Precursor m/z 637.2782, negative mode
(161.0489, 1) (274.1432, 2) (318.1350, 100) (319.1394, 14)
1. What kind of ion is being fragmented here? [2M-H]-
2. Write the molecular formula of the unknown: C17H21NO5
3. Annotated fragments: 318.1350 C17H20NO5-
4. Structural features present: carboxylic acid, amide, benzene ring, morpholine
5. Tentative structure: C1CCC(Oc2ccc(C(=O)N3CCOC(C(=O)O)C3)cc2)C1
6. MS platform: Bruker timsTOF Pro 2
7. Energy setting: 20/40/60 eV combined
8. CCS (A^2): 246.8
